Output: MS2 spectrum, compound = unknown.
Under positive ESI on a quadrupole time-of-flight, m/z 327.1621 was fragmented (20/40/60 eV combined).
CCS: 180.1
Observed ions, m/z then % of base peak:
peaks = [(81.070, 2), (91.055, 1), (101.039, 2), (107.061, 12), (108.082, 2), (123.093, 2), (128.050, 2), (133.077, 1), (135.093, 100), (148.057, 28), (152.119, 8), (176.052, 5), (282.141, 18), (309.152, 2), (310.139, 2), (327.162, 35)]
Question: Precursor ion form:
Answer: [M+H]+
Question: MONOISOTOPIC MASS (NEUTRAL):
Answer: 326.1543
Question: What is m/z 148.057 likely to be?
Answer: C9H7FN+
Question: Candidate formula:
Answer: C18H19FN4O
Question: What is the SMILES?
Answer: O=C(Cc1c[nH]c2cc(F)ccc12)NCc1[nH]nc2c1CCCC2
